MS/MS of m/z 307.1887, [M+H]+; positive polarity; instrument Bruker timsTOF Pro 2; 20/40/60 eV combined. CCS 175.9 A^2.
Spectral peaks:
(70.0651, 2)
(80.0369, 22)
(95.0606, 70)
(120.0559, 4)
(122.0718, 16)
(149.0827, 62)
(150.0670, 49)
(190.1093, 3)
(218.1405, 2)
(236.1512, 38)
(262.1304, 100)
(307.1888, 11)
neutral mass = 306.1804
fragments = 262.1304 C12H16N5O2+, 149.0827 C7H9N4+, 95.0606 C5H7N2+
neutral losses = C2H7N (dimethylamine or ethylamine) to 262.1304
formula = C14H22N6O2
rdbe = 7
smiles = CCNC(=O)N1CCC(NC(=O)c2cnc(N(C)C)cn2)C1
